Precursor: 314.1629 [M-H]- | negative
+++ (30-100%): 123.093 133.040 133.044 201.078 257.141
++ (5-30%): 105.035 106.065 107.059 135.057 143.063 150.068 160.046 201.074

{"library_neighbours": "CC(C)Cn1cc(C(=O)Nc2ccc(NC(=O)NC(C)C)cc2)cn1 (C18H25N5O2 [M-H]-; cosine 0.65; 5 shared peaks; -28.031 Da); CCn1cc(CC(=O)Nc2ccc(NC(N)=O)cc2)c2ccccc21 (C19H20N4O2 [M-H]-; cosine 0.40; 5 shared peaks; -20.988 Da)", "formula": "C16H21N5O2", "groups": "amide; urea; benzene ring; pyrazole", "smiles": "CNC(=O)Nc1ccc(NC(=O)c2cnn(CC(C)C)c2)cc1", "name": "N-{4-[(methylcarbamoyl)amino]phenyl}-1-(2-methylpropyl)-1H-pyrazole-4-carboxamide", "instrument": "Bruker timsTOF Pro 2", "collision_energy": "40 eV", "ccs": "185.8"}
